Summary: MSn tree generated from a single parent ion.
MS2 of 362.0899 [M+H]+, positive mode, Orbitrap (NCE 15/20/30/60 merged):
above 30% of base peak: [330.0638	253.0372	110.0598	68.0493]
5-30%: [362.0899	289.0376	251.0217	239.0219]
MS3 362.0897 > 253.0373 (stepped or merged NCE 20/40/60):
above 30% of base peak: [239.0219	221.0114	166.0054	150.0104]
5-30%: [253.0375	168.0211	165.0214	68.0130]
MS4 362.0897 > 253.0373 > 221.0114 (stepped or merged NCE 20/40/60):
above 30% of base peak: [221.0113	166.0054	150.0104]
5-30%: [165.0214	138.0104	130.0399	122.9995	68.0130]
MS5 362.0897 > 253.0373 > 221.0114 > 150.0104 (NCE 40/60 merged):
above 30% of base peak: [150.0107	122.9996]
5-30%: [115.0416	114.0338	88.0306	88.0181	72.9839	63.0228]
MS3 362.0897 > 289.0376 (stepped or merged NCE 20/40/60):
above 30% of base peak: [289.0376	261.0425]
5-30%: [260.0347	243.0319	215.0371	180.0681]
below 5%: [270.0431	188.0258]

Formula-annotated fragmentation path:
C17H17ClN3O4+ -(C6H7NO)-> C11H10ClN2O3+ -(CH4O)-> C10H6ClN2O2+ -(C2HNO2)-> C8H5ClN+
Top-ranked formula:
C17H16ClN3O4
Proposed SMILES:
COC(=O)c1c(NCc2c(C)noc2C)c2cccc(Cl)c2[nH]c1=O
